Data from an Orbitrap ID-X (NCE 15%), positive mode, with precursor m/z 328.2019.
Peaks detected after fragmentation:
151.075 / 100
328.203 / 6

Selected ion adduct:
[M+H]+
Candidate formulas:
C19H25N3O2 (-0.2 ppm), C10H27FN7O2P (-0.5 ppm), C12H25N9S (-2.3 ppm), C13H31Cl2N5 (-3.1 ppm), C16H26FN3O3 (-3.7 ppm); 13 CHNOPSFCl formulas within 5 ppm
Write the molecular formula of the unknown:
C19H25N3O2
Tentative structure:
c1(OC)ccc(CN2CCN(Cc3ccncc3)CC2)c(OC)c1
